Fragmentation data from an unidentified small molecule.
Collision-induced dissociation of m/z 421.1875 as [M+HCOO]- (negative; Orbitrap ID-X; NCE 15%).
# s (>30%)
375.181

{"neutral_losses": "CH2O2 (formic acid from the adduct) to 375.181", "formula": "C22H24N4O2", "smiles": "Cc1cccc(C)c1NC(=O)CNC(=O)c1cnn(Cc2ccccc2)c1C"}
